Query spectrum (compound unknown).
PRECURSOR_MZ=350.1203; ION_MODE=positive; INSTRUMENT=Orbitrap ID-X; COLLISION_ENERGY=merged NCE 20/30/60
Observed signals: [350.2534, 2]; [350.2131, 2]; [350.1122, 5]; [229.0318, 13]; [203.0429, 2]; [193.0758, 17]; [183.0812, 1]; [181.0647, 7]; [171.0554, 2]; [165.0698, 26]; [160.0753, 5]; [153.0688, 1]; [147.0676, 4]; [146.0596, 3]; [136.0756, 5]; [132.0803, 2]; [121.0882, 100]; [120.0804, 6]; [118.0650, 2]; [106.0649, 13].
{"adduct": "[M+H]+", "fragments": "229.0318 C13H9O2S+; 165.0698 C13H9+; 121.0882 C8H11N+", "formula": "C21H19NO2S", "smiles": "c12ccc(S(=O)(=O)Nc3cc(C)cc(C)c3)cc1Cc1ccccc1-2"}
